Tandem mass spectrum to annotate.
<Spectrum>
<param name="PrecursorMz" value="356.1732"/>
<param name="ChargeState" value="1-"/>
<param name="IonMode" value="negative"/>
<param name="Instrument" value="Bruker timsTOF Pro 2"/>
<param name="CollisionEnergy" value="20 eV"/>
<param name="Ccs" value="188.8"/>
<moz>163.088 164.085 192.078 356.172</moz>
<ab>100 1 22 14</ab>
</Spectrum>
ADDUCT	[M-H]-
FORMULA	C18H23N5O3
RDBE	10
SMILES	Cc1cc(NC(=O)N2CCC(Oc3cccnc3N3CCCC3)C2)no1
NAME	N-(5-methyl-1,2-oxazol-3-yl)-3-{[2-(pyrrolidin-1-yl)pyridin-3-yl]oxy}pyrrolidine-1-carboxamide
